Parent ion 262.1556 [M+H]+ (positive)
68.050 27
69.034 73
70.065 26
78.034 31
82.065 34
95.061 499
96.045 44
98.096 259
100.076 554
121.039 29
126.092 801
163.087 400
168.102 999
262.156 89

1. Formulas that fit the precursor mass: C7H19N9S (-0.3 ppm), C11H20FN3O3 (-2.1 ppm), C14H19N3O2 (+2.3 ppm), C9H20ClN7 (+5.6 ppm), C9H19F4N3O (+7.3 ppm); 8 CHNOPSFCl formulas within 10 ppm
2. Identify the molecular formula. C14H19N3O2
3. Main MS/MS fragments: 168.102 C9H14NO2+; 126.092 C7H12NO+; 100.076 C5H10NO+
4. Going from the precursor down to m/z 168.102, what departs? C5H6N2
5. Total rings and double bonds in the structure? 7
6. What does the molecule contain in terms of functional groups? amide; lactam; pyridine
7. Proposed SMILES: CC(CC(=O)Nc1cccnc1)N1CCCCC1=O
8. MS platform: Bruker timsTOF Pro 2
9. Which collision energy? stepped 20/40/60 eV
10. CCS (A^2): 163.1
